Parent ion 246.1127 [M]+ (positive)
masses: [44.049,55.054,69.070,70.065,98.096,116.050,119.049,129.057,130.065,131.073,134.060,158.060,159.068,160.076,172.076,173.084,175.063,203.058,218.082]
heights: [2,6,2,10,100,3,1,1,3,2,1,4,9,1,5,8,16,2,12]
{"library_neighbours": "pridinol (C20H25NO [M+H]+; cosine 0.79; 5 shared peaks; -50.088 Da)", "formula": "C14H16NO3+", "neutral_losses": "C2H4 (ethylene) to 218.082", "smiles": "CCOC(=O)C[n+]1cccc2cc(OC)ccc21", "instrument": "Orbitrap ID-X", "collision_energy": "NCE 60"}
